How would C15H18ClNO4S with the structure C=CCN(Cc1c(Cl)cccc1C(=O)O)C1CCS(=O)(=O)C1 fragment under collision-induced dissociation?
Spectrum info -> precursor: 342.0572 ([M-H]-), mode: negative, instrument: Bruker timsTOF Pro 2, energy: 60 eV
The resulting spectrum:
63.9641=488 (O2S-)
69.0359=211
70.9980=34 (C3H3S-)
78.9861=45 (CH3O2S-)
88.9702=64 (C2HO2S-)
90.9864=999 (C2H3O2S-)
117.0006=261 (C4H5O2S-)
CCS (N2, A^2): 173.5
